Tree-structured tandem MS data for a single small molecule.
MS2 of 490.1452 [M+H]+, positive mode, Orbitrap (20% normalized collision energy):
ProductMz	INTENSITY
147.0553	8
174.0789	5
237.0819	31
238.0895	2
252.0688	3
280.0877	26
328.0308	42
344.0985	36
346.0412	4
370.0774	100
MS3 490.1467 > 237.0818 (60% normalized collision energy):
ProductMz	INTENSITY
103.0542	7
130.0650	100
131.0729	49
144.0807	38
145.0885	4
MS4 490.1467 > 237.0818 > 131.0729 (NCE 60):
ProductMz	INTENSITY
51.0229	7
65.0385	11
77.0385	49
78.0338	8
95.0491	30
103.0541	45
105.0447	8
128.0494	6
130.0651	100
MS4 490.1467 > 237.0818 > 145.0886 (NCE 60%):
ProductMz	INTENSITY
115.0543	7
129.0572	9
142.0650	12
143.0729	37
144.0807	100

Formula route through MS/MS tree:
C23H28N3O5S2+ -(C11H13N2O3S)-> C12H15NO2S+
{"formula": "C23H27N3O5S2", "smiles": "C(C)CS(=O)(=O)c1c(S(=O)(=O)CCC)c2c(C)cccn2c1C(=O)NN=Cc1ccccc1"}
